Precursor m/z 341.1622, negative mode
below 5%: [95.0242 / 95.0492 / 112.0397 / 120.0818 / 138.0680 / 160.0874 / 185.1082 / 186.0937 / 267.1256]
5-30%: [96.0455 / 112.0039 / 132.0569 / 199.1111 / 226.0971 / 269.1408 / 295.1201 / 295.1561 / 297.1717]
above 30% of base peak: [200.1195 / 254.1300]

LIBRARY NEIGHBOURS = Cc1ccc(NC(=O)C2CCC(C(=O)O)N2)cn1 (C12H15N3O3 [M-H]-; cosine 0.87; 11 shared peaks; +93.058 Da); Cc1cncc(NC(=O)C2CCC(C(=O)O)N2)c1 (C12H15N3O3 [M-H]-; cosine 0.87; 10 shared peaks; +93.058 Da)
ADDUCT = [M-H]-
FORMULA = C18H22N4O3
FRAGMENTS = 297.1717 C17H21N4O-, 254.1300 C15H16N3O-, 200.1195 C12H14N3-
SMILES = Cc1cc(C)cc(-n2nc(NC(=O)C3CCC(C(=O)O)N3)cc2C)c1
INSTRUMENT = Bruker timsTOF Pro 2
COLLISION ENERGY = 40 eV
CCS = 197.7
